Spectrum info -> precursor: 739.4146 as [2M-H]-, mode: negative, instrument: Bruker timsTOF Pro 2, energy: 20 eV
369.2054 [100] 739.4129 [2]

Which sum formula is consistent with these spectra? C19H26N6O2
Elemental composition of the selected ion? C38H51N12O4-
Major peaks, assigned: 369.2054 C19H25N6O2-
